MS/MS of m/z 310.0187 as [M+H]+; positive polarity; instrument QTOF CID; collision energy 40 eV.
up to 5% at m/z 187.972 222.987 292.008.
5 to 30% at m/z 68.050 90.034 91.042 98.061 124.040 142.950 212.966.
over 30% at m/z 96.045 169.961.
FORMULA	C12H12BrN3O2
NAME	N-[(4-bromopyridin-2-yl)methyl]-2,4-dimethyl-1,3-oxazole-5-carboxamide
SMILES	Cc1nc(C)c(C(=O)NCc2cc(Br)ccn2)o1
